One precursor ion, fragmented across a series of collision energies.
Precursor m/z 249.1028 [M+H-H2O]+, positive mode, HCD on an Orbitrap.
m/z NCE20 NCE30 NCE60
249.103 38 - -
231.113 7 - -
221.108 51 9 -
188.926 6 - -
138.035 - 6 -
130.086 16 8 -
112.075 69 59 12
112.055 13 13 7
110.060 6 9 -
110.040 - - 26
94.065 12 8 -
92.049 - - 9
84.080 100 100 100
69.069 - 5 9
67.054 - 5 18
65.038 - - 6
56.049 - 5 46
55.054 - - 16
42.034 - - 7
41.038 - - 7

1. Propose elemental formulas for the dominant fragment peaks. 221.108 C12H14FN2O+; 130.086 C6H12NO2+; 112.075 C6H10NO+; 112.055 C6H7FN+; 110.040 C6H5FN+; 94.065 C6H8N+; 84.080 C5H10N+; 67.054 C5H7+
2. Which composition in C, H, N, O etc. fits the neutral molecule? C13H15FN2O3
3. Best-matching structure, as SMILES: O=C(O)C1CCCN(C(=O)Nc2ccccc2F)C1
